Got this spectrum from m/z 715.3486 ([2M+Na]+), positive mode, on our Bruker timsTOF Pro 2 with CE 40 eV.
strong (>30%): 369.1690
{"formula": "C21H22N4O"}
